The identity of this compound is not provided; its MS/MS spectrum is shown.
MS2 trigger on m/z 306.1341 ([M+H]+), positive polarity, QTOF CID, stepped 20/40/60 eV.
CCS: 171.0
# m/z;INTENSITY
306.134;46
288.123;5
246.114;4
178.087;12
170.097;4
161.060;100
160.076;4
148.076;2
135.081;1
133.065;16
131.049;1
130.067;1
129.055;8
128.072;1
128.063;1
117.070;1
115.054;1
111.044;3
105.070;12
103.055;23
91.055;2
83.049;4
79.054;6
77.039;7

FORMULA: C16H19NO5
GROUPS: carboxylic acid, amide, benzene ring
NAME: 2-[3-(3,4-dihydro-1H-2-benzopyran-6-amido)oxolan-3-yl]acetic acid
SMILES: O=C(O)CC1(NC(=O)c2ccc3c(c2)CCOC3)CCOC1
